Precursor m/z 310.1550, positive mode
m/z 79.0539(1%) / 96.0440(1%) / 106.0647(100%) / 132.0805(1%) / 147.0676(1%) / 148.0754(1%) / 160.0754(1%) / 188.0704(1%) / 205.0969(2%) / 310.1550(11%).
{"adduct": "[M+H]+", "formula": "C18H19N3O2", "fragments": "106.0647 C7H8N+", "rdbe": "11", "groups": "amide, benzene ring, pyridine, indole", "name": "EiM08-38373", "smiles": "Cn1ccc2c(OCC(=O)NCCc3ccncc3)cccc21", "instrument": "Orbitrap ID-X", "collision_energy": "merged NCE 20/30/60"}
